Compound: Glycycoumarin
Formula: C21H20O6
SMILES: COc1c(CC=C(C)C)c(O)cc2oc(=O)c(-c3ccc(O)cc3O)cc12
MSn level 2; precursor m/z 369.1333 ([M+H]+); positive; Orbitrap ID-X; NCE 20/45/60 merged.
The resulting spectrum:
mz,intensity,formula
369.1336,100,C21H21O6+
313.0715,16,C17H13O6+
285.0770,38,C16H13O5+
270.0535,28,C15H10O5+
243.0660,21,C14H11O4+
242.0581,12,C14H10O4+
215.0708,13,C13H11O3+
213.0554,20,C13H9O3+
197.0602,14,C13H9O2+
185.0599,12,
123.0440,28,
68.9970,14,
